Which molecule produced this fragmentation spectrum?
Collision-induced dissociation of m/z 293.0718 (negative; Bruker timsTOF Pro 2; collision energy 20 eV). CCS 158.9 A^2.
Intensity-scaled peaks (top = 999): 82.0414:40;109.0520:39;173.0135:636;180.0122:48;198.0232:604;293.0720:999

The [M-H]- assignment implies a neutral mass of 293.0718 + 1.0073 = 294.0791 Da.
Tolerance 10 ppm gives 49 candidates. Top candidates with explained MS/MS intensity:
C10H8F2N8O +0.6 ppm, 100%
C12H14N4O3S +1.4 ppm, 100%
C7H9F3N8O2 -3.3 ppm, 100%
C9H12F6N2O2 -4.2 ppm, 100%
In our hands C12H14N4O3S and C10H8F2N8O covered the product ions equally; we went with C12H14N4O3S (+1.4 ppm, RDBE 8).
Explaining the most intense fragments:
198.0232 C8H8NO3S-, loss of C4H5N3
180.0122 C8H6NO2S-, loss of C4H7N3O
173.0135 C4H5N4O2S-, loss of C8H8O
109.0520 C4H5N4-, loss of C8H8O3S
82.0414 C3H4N3-, loss of C9H9NO3S
The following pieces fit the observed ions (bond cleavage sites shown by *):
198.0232 *NS(=O)(=O)c1cccc2c1OCC2
173.0135 *S(=O)(=O)NCCc1ncn[nH]1
109.0520 *NCCc1ncn[nH]1
82.0414 *Cc1ncn[nH]1
With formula C12H14N4O3S, the structure that explains the spectrum is O=S(=O)(NCCc1ncn[nH]1)c1cccc2c1OCC2.
